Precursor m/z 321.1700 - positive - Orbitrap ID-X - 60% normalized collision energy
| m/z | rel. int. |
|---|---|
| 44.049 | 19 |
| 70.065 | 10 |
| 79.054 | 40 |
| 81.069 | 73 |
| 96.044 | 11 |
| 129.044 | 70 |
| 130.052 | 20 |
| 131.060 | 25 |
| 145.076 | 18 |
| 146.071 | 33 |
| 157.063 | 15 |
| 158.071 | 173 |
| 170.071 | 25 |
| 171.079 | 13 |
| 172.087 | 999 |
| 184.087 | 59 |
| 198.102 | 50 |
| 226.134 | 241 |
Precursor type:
[M+H]+
Uncharged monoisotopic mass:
320.1637
The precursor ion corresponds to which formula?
C19H21N4O+
Major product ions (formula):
226.134 C14H16N3+; 172.087 C10H10N3+; 158.071 C9H8N3+
Any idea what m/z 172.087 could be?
C10H10N3+
Proposed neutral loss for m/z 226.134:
C5H5NO
So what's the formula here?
C19H20N4O
How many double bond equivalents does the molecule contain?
12
functional_groups:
aniline nitrogen, benzene ring, pyridine, piperidine, pyrimidine
Compound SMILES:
c12ccccc1ncnc2N1CCCC(COc2ccncc2)C1
